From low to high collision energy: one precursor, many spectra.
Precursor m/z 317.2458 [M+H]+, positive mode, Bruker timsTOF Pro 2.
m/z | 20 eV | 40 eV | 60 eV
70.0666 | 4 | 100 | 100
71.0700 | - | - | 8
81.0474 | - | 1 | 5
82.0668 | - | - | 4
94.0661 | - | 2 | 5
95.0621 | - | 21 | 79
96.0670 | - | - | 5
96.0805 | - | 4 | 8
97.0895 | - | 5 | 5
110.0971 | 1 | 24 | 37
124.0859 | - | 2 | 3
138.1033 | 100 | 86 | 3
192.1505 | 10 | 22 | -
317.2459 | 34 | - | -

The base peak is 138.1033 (C7H12N3+) when the collision energy is low and 70.0666 (C4H8N+) when it is high.
List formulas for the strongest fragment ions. 192.1505 C11H18N3+; 138.1033 C7H12N3+; 110.0971 C7H12N+; 95.0621 C5H7N2+; 70.0666 C4H8N+. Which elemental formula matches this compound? C17H28N6. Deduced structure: CN(CCn1cccn1)CC1CCCN(C)C1c1ccnn1C.
